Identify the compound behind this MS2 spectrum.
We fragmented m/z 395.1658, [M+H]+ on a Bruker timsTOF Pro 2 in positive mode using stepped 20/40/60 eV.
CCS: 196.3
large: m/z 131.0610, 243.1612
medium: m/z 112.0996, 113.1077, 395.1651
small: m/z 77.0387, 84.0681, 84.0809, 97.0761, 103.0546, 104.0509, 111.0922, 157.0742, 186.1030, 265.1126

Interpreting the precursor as [M+H]+ gives M = 395.1658 - 1.0073, i.e. 394.1585 Da.
Taking C20H22N6OS from the 126 candidates at 10 ppm (+2.4 ppm error, RDBE 13).
Going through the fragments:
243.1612 C14H19N4+, loss of C6H4N2OS
131.0610 C8H7N2+, loss of C12H16N4OS
113.1077 C6H13N2+, loss of C14H10N4OS
112.0996 C6H12N2+, loss of C14H11N4OS
84.0809 C5H10N+, loss of C15H13N5OS
Annotated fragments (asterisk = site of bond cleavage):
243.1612 *C(C)N1CCN(Cc2ccc3cn[nH]c3c2)CC1
131.0610 *Cc1ccc2cn[nH]c2c1
113.1077 *C(C)N1CCN(*)CC1
112.0996 *C(C)N1CCN(*)CC1
The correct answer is 6-[(4-{1-[3-(thiophen-2-yl)-1,2,4-oxadiazol-5-yl]ethyl}piperazin-1-yl)methyl]-1H-indazole, C20H22N6OS, SMILES CC(c1nc(-c2cccs2)no1)N1CCN(Cc2ccc3cn[nH]c3c2)CC1.
Note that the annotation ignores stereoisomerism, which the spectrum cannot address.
